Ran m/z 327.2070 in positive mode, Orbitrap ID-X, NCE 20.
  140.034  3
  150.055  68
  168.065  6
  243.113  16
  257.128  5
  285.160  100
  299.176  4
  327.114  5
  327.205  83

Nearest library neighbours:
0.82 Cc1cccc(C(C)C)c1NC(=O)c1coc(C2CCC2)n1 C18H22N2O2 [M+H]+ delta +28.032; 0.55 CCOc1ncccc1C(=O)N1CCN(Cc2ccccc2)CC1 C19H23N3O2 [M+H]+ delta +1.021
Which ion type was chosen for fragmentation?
[M+H]+
Which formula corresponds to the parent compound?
C20H26N2O2
Identify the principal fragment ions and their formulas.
299.176 C18H23N2O2+; 285.160 C17H21N2O2+; 257.128 C15H17N2O2+; 243.113 C14H15N2O2+; 150.055 C8H8NO2+
Give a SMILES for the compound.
CCOc1ncccc1C(=O)Nc1c(C(C)C)cccc1C(C)C
